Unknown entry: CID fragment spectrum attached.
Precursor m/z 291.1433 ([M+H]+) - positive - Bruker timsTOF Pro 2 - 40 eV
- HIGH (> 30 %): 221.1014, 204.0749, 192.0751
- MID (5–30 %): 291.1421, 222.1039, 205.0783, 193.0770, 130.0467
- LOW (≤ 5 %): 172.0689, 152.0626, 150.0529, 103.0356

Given [M+H]+, one obtains M = 291.1433 - 1.0073 = 290.1360 Da.
Accurate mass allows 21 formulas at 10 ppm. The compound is C12H17F3N4O (+2.0 ppm, 5 rings plus double bonds).
The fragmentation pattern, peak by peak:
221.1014 C8H12F3N4+, loss of C4H6O
204.0749 C8H9F3N3+, loss of C4H9NO
192.0751 C7H9F3N3+, loss of C5H9NO
Answer: C12H17F3N4O, CC(C)C(=O)NCc1nnc2n1CC(C(F)(F)F)CC2
